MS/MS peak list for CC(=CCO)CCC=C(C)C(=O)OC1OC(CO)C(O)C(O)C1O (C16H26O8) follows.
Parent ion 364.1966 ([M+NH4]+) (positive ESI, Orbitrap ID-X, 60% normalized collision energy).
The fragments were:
strong (>30%): 93.0696 [C7H9+] 121.1010 [C9H13+]
medium (5-30%): 43.0178 [C2H3O+] 57.0333 [C3H5O+] 69.0333 [C4H5O+] 79.0539 [C6H7+] 81.0696 [C6H9+] 85.0281 [C4H5O2+] 91.0540 [C7H7+] 95.0489 [C6H7O+] 105.0696 [C8H9+] 111.0802 [C7H11O+]
